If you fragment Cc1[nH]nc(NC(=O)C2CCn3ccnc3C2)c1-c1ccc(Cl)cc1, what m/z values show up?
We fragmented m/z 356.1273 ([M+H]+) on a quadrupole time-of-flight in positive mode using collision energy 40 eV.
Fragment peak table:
- >30%: 121.077 [C7H9N2+]	149.071 [C8H9N2O+]
- 5-30%: 106.053 [C6H6N2+]	119.061 [C7H7N2+]	208.065 [C10H11ClN3+]
- <5%: 356.128 [C18H19ClN5O+]
CCS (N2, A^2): 192.7
